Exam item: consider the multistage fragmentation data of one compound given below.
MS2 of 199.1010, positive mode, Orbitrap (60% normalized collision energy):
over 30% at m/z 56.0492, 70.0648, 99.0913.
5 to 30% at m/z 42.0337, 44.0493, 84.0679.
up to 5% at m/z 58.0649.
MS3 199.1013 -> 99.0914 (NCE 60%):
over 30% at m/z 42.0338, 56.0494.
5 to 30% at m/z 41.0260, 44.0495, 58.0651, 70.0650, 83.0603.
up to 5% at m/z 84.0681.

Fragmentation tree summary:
C8H15N4S+ -(C3H4N2S)-> C5H11N2+
Ion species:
[M+H]+
Which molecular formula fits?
C8H14N4S
Structure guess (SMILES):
Cc1nnc(CN2CCNCC2)s1
Can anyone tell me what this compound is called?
1-[(5-METHYL-1,3,4-THIADIAZOL-2-YL)METHYL]PIPERAZINE
